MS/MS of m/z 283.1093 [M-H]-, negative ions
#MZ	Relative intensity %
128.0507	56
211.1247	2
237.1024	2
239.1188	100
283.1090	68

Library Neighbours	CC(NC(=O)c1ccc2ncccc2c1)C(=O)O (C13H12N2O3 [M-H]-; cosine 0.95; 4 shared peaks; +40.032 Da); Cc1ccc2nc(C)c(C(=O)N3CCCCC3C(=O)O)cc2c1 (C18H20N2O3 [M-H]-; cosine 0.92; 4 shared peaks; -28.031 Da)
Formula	C16H16N2O3
Neutral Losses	CO2 (carbon dioxide) to 239.1188
Smiles	O=C(NC1(C(=O)O)CCCC1)c1ccc2ncccc2c1
Name	1-(quinoline-6-amido)cyclopentane-1-carboxylic acid
Instrument	Bruker timsTOF Pro 2
Collision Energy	20/40/60 eV combined
Ccs	172.9
